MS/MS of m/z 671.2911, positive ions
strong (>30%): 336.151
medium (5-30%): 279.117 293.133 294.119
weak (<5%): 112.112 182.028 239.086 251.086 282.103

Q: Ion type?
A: [2M+H]+
Q: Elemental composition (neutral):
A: C15H21N5O2S
Q: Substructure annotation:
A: sulfonamide, benzene ring
Q: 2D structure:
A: CC(C)N(C1CCC1)S(=O)(=O)c1cccc(-c2nnnn2C)c1
Q: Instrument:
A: Bruker timsTOF Pro 2
Q: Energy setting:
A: 20/40/60 eV combined
Q: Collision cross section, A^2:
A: 246.6
